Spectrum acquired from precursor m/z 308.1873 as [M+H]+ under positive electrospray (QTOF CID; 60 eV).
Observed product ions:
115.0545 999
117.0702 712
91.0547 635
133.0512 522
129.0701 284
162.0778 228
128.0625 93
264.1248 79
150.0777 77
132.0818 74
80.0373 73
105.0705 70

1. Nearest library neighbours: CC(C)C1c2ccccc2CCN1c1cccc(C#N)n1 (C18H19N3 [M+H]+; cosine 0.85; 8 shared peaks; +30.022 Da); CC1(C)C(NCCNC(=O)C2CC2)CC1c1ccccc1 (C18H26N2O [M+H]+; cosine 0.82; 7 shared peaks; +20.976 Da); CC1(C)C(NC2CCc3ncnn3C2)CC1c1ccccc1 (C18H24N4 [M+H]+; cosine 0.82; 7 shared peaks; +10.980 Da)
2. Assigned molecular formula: C18H21N5
3. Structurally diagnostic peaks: 91.0547 = benzyl/tropylium
4. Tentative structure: CC(C)C1c2ccccc2CCN1c1ncnc2c1cnn2C
5. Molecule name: 2-{1-methyl-1H-pyrazolo[3,4-d]pyrimidin-4-yl}-1-(propan-2-yl)-1,2,3,4-tetrahydroisoquinoline
